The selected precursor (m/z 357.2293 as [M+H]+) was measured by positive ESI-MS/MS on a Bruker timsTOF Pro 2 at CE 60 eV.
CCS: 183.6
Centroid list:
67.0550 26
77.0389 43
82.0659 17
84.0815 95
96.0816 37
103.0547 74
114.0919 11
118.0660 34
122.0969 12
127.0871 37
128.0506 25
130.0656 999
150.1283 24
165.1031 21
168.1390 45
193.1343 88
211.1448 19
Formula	C20H28N4O2
Smiles	O=C(NCc1cc2ccccc2[nH]1)NC1CCN(C2CCCC2O)CC1
Name	1-[1-(2-hydroxycyclopentyl)piperidin-4-yl]-3-[(1H-indol-2-yl)methyl]urea
